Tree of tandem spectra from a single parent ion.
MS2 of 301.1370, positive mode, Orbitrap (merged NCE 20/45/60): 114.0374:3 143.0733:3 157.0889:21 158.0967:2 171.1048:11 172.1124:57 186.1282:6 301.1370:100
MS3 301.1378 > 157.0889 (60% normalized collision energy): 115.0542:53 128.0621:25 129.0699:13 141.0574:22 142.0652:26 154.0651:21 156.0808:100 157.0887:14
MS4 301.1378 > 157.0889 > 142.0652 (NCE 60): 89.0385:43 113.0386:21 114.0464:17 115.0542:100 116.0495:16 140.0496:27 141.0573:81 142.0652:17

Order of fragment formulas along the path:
C17H21N2OS+ -(C6H10NOS)-> C11H11N+ -(CH3)-> C10H8N+
1. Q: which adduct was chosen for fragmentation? [M+H]+
2. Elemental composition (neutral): C17H20N2OS
3. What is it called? 6-ETHYL-2-METHYL-4-(THIOMORPHOLINE-4-CARBONYL)QUINOLINE
4. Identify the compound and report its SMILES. CCc1ccc2nc(C)cc(C(=O)N3CCSCC3)c2c1
